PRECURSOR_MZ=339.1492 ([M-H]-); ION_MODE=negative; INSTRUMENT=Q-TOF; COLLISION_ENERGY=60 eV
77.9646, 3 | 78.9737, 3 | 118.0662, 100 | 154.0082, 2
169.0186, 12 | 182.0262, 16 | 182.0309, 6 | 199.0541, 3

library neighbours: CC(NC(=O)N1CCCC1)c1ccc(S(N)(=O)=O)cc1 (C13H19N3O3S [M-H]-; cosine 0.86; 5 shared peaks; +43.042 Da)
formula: C15H24N4O3S
smiles: NS(=O)(=O)c1ccc(CCNC(=O)NC2CCCN(C)C2)cc1
